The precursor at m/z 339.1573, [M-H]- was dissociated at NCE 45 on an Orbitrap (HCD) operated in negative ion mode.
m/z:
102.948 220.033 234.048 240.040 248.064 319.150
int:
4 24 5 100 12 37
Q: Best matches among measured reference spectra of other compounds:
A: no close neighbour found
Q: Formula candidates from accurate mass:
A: C19H23F3O2 (-1.3 ppm), C15H29ClO6 (-2.0 ppm), C22H22F2O (+2.1 ppm); 24 CHNOPSFCl formulas within 5 ppm
Q: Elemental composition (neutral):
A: C19H23F3O2
Q: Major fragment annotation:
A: 319.150 C19H21F2O2-
Q: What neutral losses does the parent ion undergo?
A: FH (hydrogen fluoride) to 319.150
Q: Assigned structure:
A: CCCCCCCCC=C1C=C(C(F)(F)F)c2cc(O)c(O)cc21
Q: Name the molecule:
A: (E/Z)-E64FC26
